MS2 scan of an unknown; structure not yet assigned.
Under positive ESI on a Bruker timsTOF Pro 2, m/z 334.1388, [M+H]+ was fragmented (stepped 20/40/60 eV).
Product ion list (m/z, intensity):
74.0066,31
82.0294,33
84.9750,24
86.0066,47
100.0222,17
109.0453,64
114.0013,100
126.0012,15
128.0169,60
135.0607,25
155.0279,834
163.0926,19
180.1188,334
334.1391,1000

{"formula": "C17H20FN3OS", "groups": "amide; benzene ring; pyrrolidine; aryl fluoride", "smiles": "C1CC(Cc2ccc(F)cc2)CN1C(=O)c1c(C)nsc1NC"}
